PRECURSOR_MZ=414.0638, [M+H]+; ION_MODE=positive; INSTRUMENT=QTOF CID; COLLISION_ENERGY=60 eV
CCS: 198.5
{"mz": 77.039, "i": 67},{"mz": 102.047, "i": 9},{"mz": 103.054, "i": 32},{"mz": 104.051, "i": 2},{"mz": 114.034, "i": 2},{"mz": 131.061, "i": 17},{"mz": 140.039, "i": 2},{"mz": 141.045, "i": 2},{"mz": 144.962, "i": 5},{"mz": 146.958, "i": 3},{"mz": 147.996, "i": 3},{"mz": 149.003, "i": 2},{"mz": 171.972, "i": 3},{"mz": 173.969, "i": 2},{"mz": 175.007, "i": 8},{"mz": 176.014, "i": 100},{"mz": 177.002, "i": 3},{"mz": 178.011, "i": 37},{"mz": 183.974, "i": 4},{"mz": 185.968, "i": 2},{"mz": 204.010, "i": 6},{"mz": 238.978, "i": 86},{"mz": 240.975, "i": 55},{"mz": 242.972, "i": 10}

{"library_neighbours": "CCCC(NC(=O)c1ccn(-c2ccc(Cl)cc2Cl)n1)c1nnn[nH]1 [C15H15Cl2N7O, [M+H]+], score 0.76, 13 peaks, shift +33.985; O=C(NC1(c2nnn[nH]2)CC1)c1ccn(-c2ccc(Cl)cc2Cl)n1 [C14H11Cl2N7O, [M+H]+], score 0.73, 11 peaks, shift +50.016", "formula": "C18H13Cl2N7O", "precursor_ion": "C18H14Cl2N7O+", "rdbe": "15", "smiles": "O=C(NC(c1ccccc1)c1nn[nH]n1)c1ccn(-c2ccc(Cl)cc2Cl)n1", "name": "rel-1-(2,4-dichlorophenyl)-N-[(R)-phenyl(1H-1,2,3,4-tetrazol-5-yl)methyl]-1H-pyrazole-3-carboxamide"}
